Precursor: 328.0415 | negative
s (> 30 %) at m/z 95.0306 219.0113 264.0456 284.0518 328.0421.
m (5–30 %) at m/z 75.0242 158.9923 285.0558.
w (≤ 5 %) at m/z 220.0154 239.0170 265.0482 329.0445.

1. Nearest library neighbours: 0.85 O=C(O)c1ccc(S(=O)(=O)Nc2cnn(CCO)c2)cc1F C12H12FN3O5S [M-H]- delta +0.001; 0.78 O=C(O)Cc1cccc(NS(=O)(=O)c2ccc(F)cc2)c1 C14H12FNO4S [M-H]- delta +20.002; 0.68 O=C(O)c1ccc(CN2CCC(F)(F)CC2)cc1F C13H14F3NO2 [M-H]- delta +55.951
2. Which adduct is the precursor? [M-H]-
3. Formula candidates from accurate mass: C7H15F3NO8P (+0.1 ppm), C14H16ClNO4S (-0.2 ppm), C12H12FN3O5S (+1.8 ppm), C12H12F5NO2S (-6.4 ppm); 86 CHNOPSFCl formulas within 10 ppm
4. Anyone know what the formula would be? C12H12FN3O5S
5. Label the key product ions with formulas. 284.0518 C11H11FN3O3S-; 158.9923 C6H4FO2S-; 95.0306 C6H4F-; 75.0242 C6H3-
6. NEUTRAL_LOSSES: CO2 (carbon dioxide) to 284.0518
7. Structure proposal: O=C(O)c1ccc(S(=O)(=O)Nc2cnn(CCO)c2)c(F)c1
8. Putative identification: 3-fluoro-4-{[1-(2-hydroxyethyl)-1H-pyrazol-4-yl]sulfamoyl}benzoic acid
9. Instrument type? Bruker timsTOF Pro 2
10. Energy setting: stepped 20/40/60 eV
11. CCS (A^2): 160.2
